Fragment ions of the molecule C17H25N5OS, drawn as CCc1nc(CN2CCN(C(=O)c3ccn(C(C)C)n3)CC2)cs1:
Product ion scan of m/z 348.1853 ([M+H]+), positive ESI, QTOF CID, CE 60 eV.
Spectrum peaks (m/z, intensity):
s (>30%): 70.995, 95.024 [C4H3N2O+]
m (5-30%): 94.040 [C4H4N3+], 126.037 [C6H8NS+], 137.071 [C7H9N2O+], 220.054 [C10H10N3OS+]
w (<5%): 121.040 [C6H5N2O+], 137.017 [C6H5N2S+], 138.066 [C6H8N3O+], 164.082 [C8H10N3O+]
CCS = 190.9
